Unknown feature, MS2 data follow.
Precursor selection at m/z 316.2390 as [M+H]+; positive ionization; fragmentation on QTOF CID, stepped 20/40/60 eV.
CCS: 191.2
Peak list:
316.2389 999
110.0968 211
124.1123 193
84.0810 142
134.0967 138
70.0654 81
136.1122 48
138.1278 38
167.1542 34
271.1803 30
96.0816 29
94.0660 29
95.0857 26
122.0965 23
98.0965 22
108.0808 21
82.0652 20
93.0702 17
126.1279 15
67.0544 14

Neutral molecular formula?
C19H29N3O
Anyone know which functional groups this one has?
amide; tertiary amine; benzene ring; piperidine
Inferred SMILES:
CCc1cccc(NC(=O)CN2CCC3C(CCCN3C)C2)c1
